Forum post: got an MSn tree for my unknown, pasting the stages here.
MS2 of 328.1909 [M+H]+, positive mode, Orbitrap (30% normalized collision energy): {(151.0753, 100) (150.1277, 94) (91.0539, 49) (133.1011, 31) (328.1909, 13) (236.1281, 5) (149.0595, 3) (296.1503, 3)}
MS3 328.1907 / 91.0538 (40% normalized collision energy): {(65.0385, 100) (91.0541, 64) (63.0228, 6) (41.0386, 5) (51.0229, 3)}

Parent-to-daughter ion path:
C20H26NO3+, minus C13H19NO3 gives C7H7+
Formula	C20H25NO3
Smiles	C(CCCc1ccccc1)NC(=O)Cc1ccc(OC)c(OC)c1
